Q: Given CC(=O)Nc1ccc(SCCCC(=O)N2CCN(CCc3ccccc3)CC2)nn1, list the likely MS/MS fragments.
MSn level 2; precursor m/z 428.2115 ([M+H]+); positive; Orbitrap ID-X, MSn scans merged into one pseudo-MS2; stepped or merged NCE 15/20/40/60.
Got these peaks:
70.0286,5 (C3H4NO+);
71.0491,18 (C4H7O+);
105.0698,33 (C8H9+);
134.0964,4 (C9H12N+);
160.1120,4 (C11H14N+);
189.1386,24 (C12H17N2+);
259.1803,100 (C16H23N2O+);
428.2110,28 (C22H30N5O2S+)
